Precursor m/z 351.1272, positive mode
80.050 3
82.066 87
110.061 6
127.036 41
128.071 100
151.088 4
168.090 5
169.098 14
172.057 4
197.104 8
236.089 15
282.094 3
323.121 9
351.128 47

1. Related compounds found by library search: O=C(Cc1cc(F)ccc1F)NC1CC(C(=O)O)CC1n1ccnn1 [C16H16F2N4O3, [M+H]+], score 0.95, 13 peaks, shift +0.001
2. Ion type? [M+H]+
3. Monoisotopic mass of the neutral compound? 350.1190
4. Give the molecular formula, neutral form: C16H16F2N4O3
5. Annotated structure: O=C(Cc1cccc(F)c1F)NC1CC(C(=O)O)CC1n1ccnn1
6. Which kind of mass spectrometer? Bruker timsTOF Pro 2
7. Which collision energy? stepped 20/40/60 eV
8. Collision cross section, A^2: 170.2
